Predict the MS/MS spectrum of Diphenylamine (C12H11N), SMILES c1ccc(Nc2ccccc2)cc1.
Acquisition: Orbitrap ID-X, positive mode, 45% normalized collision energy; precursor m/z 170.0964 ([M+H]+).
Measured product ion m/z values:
{"peaks": [[65.0382, 0.092], [92.0491, 0.459, "C6H6N+"], [93.0570, 1.000, "C6H7N+"], [152.0619, 0.034, "C12H8+"], [153.0697, 0.034, "C12H9+"], [169.0876, 0.022], [170.0964, 0.180, "C12H12N+"]]}
